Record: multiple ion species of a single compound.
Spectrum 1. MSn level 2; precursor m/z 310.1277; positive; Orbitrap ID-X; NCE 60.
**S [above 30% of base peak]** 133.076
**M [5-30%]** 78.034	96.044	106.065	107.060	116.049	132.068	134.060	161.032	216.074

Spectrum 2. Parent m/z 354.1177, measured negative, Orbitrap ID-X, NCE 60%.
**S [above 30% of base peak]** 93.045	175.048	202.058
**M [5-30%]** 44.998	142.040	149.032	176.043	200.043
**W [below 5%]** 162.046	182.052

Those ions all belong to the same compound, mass 309.1204 from 310.1277 as [M+H]+, 309.1195 from 354.1177 as [M+HCOO]-.
What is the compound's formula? C14H14F3N5. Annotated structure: c1(C)nc(NC2CN(c3ccccn3)C2)cc(C(F)(F)F)n1.
